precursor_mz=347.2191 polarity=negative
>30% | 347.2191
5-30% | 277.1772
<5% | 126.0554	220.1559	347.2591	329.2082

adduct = [M-H]-
formula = C17H28N6O2
fragments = 277.1772 C13H21N6O-
smiles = CCCC(=O)NCC(=O)Nc1c(C)nc(N2CCN(C)CC2)nc1C
instrument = Orbitrap ID-X
collision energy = NCE 20%
